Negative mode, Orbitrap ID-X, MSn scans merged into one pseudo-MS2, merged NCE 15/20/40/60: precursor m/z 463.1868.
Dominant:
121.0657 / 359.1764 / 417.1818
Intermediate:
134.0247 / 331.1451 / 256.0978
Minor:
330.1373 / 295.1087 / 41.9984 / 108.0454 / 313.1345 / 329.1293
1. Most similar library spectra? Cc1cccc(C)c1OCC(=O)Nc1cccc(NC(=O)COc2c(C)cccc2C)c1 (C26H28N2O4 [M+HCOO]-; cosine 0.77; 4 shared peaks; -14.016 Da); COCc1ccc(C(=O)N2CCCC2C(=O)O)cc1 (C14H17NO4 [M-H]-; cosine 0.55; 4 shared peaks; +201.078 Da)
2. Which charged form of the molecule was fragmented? [M+HCOO]-
3. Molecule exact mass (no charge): 418.1893
4. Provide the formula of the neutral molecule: C25H26N2O4
5. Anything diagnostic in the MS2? 41.9984 = cyanate
6. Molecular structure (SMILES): CCOc1ccccc1NC(=O)c1cccc(NC(=O)COc2c(C)cccc2C)c1
7. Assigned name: 3-{[(2,6-dimethylphenoxy)acetyl]amino}-N-(2-ethoxyphenyl)benzamide
